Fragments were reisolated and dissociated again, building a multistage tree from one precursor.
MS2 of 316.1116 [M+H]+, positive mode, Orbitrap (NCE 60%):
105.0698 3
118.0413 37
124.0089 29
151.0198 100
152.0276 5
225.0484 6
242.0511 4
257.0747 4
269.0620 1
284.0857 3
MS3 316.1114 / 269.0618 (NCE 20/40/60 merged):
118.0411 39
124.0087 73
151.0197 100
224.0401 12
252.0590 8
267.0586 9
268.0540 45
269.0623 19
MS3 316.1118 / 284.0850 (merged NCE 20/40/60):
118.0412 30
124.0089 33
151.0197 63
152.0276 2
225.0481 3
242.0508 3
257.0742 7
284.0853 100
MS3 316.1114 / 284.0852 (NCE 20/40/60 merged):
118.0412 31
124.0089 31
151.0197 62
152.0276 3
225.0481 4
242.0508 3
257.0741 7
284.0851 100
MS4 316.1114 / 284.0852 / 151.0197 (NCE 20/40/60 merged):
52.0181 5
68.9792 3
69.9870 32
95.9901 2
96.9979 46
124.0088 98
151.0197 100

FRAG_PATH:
C16H18N3O2S+, minus CH4O gives C15H14N3OS+, minus C9H9O gives C6H5N3S+
{"formula": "C16H17N3O2S", "smiles": "O(C)c1ccccc1C(CNc1ncnc2ccsc12)OC"}
